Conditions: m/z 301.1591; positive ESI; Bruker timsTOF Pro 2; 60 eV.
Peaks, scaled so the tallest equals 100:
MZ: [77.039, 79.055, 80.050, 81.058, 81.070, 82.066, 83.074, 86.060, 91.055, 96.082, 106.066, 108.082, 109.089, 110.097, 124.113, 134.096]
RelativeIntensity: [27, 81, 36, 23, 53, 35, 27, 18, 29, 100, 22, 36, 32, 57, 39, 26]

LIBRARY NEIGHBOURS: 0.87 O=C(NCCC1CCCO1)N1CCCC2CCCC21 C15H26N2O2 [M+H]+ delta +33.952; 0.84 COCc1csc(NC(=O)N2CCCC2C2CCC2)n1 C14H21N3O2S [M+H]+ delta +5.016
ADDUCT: [M+H]+
NEUTRAL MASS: 300.1508
FORMULA: C14H24N2O3S
PRECURSOR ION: C14H25N2O3S+
FRAGMENTS: 124.113 C8H14N+; 110.097 C7H12N+; 108.082 C7H10N+; 96.082 C6H10N+; 82.066 C5H8N+; 81.070 C6H9+; 80.050 C5H6N+; 79.055 C6H7+
SMILES: O=C(NCC1CCCS1(=O)=O)N1CCCC1C1CCC1
